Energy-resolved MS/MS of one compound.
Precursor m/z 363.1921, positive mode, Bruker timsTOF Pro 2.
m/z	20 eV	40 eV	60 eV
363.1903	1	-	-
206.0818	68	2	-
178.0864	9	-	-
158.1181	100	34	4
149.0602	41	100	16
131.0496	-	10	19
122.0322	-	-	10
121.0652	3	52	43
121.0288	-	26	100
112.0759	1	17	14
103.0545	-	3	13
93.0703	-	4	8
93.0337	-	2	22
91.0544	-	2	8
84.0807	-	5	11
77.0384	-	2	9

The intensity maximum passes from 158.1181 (C8H16NO2+) at low energy to 121.0288 (C7H5O2+) at high energy.
ADDUCT: [M+H]+
FRAGMENTS: 206.0818 C11H12NO3+, 158.1181 C8H16NO2+, 149.0602 C9H9O2+, 131.0496 C9H7O+, 121.0652 C8H9O+, 121.0288 C7H5O2+, 112.0759 C6H10NO+, 103.0545 C8H7+
FORMULA: C19H26N2O5
SMILES: CCOC(=O)C1CCN(C(=O)CNC(=O)c2ccccc2OCC)CC1
NAME: ethyl 1-{2-[(2-ethoxyphenyl)formamido]acetyl}piperidine-4-carboxylate
